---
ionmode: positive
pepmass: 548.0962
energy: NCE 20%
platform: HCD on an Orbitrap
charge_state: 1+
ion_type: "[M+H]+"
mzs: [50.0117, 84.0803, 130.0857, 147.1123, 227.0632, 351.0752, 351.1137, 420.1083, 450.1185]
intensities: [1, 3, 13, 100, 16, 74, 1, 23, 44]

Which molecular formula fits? C23H20F2N5O5PS. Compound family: Phenylpropanes. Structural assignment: CC(c1nc(-c2ccc(C#N)cc2)cs1)C(Cn1cncn1)(OCOP(=O)(O)O)c1ccc(F)cc1F. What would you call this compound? Fosravuconazole.
